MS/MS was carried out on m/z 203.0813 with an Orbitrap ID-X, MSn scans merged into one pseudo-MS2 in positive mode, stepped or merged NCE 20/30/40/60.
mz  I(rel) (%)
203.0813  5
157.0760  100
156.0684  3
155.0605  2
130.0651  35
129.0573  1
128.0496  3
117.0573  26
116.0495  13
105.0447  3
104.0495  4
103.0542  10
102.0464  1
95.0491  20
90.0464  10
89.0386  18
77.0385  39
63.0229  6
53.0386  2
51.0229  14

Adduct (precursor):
[M+H]+
Which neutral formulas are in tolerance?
C11H10N2O2 (-1.0 ppm), C8H14ClF3 (+2.0 ppm), C6H11ClN6 (+3.2 ppm)
Q: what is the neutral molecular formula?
C11H10N2O2
Identify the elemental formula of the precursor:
C11H11N2O2+
Assign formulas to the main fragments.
157.0760 C10H9N2+, 77.0385 C6H5+
Predicted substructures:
carboxylic acid; benzene ring; pyrazole
Propose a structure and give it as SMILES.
O=C(O)Cc1ccn(-c2ccccc2)n1
